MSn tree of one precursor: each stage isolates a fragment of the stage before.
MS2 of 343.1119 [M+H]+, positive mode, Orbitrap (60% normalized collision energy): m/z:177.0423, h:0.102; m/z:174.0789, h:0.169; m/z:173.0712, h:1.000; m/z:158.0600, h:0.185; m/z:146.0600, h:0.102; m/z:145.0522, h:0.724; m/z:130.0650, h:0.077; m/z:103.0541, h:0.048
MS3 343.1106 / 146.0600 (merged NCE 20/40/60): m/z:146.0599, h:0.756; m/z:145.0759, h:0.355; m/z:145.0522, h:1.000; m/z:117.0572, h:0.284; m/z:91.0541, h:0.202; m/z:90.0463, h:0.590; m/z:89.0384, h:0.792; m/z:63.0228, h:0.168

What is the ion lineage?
C18H19N2O3S+, minus C9H11NO2S gives C9H8NO+
Q: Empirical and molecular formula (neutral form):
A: C18H18N2O3S
Q: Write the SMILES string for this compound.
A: c1ccoc1-c1cncc(CNS(=O)(=O)c2ccc(C)c(C)c2)c1
